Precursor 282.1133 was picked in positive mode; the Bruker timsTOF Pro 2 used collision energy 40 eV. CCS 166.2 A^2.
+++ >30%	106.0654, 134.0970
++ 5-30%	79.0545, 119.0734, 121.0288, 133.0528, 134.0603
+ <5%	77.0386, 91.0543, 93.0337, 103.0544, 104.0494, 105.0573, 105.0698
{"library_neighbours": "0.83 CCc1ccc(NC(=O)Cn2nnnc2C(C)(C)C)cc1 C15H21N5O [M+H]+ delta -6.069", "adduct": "[M+H-NH3]+", "candidate_formulas": "C17H18N2O3 (+2.8 ppm), C17H18F4 (-6.3 ppm), C17H21ClF2 (+8.7 ppm), C10H23FN4OS2 (+9.5 ppm); 32 CHNOPSFCl formulas within 10 ppm", "formula": "C17H18N2O3", "fragments": "134.0970 C9H12N+, 134.0603 C8H8NO+, 121.0288 C7H5O2+, 119.0734 C8H9N+, 106.0654 C7H8N+", "diagnostic_ions": "91.0543 = benzyl/tropylium, 77.0386 = phenyl", "smiles": "CCc1cccc(NC(=O)COc2ccccc2C(N)=O)c1"}
